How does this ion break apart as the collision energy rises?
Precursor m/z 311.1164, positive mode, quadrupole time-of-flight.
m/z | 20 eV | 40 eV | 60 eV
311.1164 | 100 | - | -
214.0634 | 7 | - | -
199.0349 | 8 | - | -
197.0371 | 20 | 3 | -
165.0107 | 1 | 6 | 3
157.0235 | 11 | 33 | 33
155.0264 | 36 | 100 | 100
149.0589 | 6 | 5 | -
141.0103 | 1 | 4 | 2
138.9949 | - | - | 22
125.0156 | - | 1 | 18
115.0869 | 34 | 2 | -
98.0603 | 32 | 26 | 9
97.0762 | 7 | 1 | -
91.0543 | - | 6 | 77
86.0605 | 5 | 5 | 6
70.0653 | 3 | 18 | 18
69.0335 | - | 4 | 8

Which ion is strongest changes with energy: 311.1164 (C15H20ClN2O3+) at the low end, 155.0264 (C8H8ClO+) at the high end.
{"adduct": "[M+H]+", "fragments": "197.0371 C10H10ClO2+; 155.0264 C8H8ClO+; 125.0156 C7H6Cl+; 115.0869 C5H11N2O+; 98.0603 C5H8NO+; 91.0543 C7H7+; 70.0653 C4H8N+", "formula": "C15H19ClN2O3", "smiles": "COC(=O)CC(NC(=O)C1CCNC1)c1ccc(Cl)cc1"}
